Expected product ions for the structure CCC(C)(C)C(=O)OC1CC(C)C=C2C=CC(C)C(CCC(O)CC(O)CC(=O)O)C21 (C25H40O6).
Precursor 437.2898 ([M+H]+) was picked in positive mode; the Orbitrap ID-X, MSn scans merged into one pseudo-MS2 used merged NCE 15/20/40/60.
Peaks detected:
major: 128.0620 [C10H8+] 143.0855 [C11H11+] 173.1325 [C13H17+] 199.1481 [C15H19+] 201.1637 [C15H21+] 285.1849 [C19H25O2+]
moderate: 131.0855 [C10H11+] 142.0777 [C11H10+] 145.1012 [C11H13+] 157.1012 [C12H13+] 159.1168 [C12H15+] 215.1795 [C16H23+] 225.1638 [C17H21+] 243.1742 [C17H23O+] 267.1742 [C19H23O+] 303.1955 [C19H27O3+]
